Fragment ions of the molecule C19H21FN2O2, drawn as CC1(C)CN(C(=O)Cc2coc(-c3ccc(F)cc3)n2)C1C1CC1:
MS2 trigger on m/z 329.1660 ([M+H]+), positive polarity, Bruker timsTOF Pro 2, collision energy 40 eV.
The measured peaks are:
121.045 34
123.025 4
148.057 18 C9H7FN+
176.051 28 C10H7FNO+
204.046 100 C11H7FNO2+
